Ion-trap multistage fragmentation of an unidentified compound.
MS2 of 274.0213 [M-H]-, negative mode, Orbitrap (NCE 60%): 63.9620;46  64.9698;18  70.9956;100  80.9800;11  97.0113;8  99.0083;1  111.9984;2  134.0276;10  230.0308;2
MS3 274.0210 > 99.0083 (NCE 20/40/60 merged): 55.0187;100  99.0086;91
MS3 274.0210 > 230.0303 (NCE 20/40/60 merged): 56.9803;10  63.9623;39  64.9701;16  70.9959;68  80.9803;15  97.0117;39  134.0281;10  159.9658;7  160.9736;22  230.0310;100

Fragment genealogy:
C10H12NO4S2- -(CO2)-> C9H12NO2S2-
1. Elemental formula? C10H13NO4S2
2. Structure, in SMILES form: Cc1cc(S(=O)(=O)N2CCCC2)sc1C(=O)O
